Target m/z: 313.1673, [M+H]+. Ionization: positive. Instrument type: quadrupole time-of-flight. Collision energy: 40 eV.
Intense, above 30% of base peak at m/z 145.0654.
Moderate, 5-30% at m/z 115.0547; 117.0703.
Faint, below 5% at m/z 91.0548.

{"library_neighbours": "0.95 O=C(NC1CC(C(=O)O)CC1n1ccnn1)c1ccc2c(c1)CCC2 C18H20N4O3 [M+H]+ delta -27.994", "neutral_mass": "312.1586", "formula": "C17H20N4O2", "fragments": "145.0654 C10H9O+; 117.0703 C9H9+; 115.0547 C9H7+", "rdbe": "10", "smiles": "Cc1n[nH]c(C2CN(C(=O)c3ccc4c(c3)CCC4)CCO2)n1"}
